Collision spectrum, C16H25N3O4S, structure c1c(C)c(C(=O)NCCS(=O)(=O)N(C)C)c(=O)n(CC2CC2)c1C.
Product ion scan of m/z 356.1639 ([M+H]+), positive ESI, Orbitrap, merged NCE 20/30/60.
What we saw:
mz & int \\
204.1019 & 1.00 \\
168.0653 & 0.79 \\
150.0547 & 0.77 \\
311.1064 & 0.68 \\
222.1127 & 0.22 \\
149.0708 & 0.20 \\
55.0540 & 0.20 \\
257.0589 & 0.16 \\
94.0649 & 0.14 \\
356.1647 & 0.08 \\
203.1177 & 0.04 \\
